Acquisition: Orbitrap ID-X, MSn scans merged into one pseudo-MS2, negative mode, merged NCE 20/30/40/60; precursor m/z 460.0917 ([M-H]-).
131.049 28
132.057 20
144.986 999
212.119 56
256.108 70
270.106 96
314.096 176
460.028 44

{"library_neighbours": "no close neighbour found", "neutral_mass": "461.0976", "candidate_formulas": "C15H23F3N3O6PS (-1.6 ppm), C16H26Cl2F5NO2S (+1.8 ppm), C22H21ClFN3O3S (+2.9 ppm), C23H19F3NO4P (-3.0 ppm); 172 CHNOPSFCl formulas within 5 ppm", "formula": "C22H21ClFN3O3S", "class": "Benzenoids / Phenol ethers", "smiles": "c1(OC2CCC(Cc3cccc(Nc4nccs4)n3)(C(=O)O)CC2)cccc(Cl)c1F"}
